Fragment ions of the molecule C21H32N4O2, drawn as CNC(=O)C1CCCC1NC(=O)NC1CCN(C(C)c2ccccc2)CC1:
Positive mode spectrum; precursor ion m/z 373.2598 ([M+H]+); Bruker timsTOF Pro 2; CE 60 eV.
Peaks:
67.054	31	C5H7+
77.038	101	C6H5+
79.054	111	C6H7+
84.081	131	C5H10N+
95.049	25	C6H7O+
103.055	102	C8H7+
105.070	999	C8H9+
112.076	65	C6H10NO+
127.087	60	C6H11N2O+
